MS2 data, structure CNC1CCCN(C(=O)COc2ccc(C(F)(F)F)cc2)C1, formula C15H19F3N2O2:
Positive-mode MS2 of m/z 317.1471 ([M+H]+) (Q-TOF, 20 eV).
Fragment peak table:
| m/z | Abund | annotation |
| ----- | ----- | ----- |
| 84.081 | 37 | C5H10N+ |
| 125.084 | 24 | C7H11NO+ |
| 155.119 | 48 | C8H15N2O+ |
| 175.037 | 28 | C8H6F3O+ |
| 232.058 | 26 | C10H9F3NO2+ |
| 258.111 | 233 | C13H15F3NO+ |
| 286.105 | 848 | C14H15F3NO2+ |
| 317.147 | 1000 | C15H20F3N2O2+ |
Ion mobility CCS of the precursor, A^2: 165.1
